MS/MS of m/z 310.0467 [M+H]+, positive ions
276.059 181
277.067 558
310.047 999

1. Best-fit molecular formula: C16H11N3S2
2. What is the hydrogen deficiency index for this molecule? 13
3. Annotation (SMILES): N#Cc1ccc(-c2cccs2)nc1SCc1ccccn1
4. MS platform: Orbitrap ID-X
5. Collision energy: NCE 20%
